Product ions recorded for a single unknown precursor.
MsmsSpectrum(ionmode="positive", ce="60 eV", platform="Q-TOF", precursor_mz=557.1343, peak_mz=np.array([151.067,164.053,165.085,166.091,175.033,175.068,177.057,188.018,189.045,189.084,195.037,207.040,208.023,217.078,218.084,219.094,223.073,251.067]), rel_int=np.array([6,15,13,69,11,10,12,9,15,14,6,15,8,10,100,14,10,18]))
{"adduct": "[2M+H]+", "precursor_ion": "C24H23F2N8O2S2+", "fragments": "151.067 C8H8FN2+", "formula": "C12H11FN4OS", "rdbe": "9", "groups": "amide; aniline nitrogen; benzene ring; aryl fluoride", "smiles": "c1c(F)ccc2c1N(C)CCN2C(=O)c1csnn1", "name": "6-fluoro-4-methyl-1-(1,2,3-thiadiazole-4-carbonyl)-1,2,3,4-tetrahydroquinoxaline"}
